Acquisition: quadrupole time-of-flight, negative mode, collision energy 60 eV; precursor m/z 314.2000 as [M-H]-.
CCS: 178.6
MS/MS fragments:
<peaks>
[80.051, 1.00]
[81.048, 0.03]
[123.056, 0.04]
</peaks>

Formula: C17H25N5O
Name: 3-methyl-N-{[(2R,3S)-1-methyl-2-(1-methyl-1H-pyrazol-5-yl)piperidin-3-yl]methyl}-1H-pyrrole-2-carboxamide
Smiles: Cc1cc[nH]c1C(=O)NCC1CCCN(C)C1c1ccnn1C
